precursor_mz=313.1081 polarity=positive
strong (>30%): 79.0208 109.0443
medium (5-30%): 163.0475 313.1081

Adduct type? [M+Na]+. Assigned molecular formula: C14H15FN4O2. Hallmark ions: 109.0443 = fluorobenzyl. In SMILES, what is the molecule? O=C(Nc1nc(Cc2ccc(F)cc2)no1)N1CCCC1. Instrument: Orbitrap ID-X. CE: NCE 30%.
